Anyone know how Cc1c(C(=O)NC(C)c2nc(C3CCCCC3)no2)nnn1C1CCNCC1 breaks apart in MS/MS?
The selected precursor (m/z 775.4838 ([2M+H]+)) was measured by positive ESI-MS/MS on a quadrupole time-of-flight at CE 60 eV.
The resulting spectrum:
84.082 (Intensität 1.00)(C5H10N+) 165.104 (Intensität 0.47)(C9H13N2O+) 251.152 (Intensität 0.31) 125.108 (Intensität 0.19)(C7H13N2+) 277.169 (Intensität 0.16) 82.066 (Intensität 0.16)(C5H8N+) 168.081 (Intensität 0.12)
